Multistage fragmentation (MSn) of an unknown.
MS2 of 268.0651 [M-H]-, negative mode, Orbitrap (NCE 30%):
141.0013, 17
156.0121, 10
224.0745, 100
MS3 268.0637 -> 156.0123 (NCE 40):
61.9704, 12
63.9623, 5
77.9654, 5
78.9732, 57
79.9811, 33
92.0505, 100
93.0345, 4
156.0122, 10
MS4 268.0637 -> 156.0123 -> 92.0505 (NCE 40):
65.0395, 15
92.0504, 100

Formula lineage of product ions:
C12H14NO4S- -(C6H8O2)-> C6H6NO2S- -(O2S)-> C6H6N-
Question: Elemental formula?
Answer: C12H15NO4S
Question: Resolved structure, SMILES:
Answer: C1CCN(S(=O)(=O)c2ccccc2)CC1C(=O)O
